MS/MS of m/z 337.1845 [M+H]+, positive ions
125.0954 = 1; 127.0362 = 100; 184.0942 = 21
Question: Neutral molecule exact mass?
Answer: 336.1762
Question: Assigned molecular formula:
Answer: C17H22F2N4O
Question: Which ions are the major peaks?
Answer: 184.0942 C10H12F2N+; 127.0362 C7H5F2+
Question: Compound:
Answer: 2-{[(2,6-difluorophenyl)methyl](ethyl)amino}-N-(1,3,5-trimethyl-1H-pyrazol-4-yl)acetamide
Question: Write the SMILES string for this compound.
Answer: CCN(CC(=O)Nc1c(C)nn(C)c1C)Cc1c(F)cccc1F
Question: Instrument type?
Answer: Bruker timsTOF Pro 2
Question: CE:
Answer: 40 eV
Question: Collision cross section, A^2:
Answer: 174.4
